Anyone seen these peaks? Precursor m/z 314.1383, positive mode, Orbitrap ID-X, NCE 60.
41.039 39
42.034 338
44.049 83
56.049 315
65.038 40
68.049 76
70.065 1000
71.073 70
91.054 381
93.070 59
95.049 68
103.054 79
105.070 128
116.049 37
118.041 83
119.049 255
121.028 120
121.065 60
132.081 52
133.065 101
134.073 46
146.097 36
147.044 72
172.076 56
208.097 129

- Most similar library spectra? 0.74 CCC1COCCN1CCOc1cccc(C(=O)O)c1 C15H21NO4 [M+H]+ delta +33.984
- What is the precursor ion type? [M+H]+
- Mass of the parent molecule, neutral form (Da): 313.1314
- Candidate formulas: C8H17F2N7O4 (0.0 ppm), C18H19NO4 (-1.2 ppm), C13H20ClN5O2 (+1.5 ppm), C15H20FNO5 (-4.9 ppm), C11H16F5N5 (-5.0 ppm); 21 CHNOPSFCl formulas within 5 ppm
- Elemental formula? C18H19NO4
- Which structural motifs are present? carboxylic acid, tertiary amine, benzene ring
- Structure, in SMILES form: O=C(O)c1cccc(OCCN2CCOc3ccccc3C2)c1
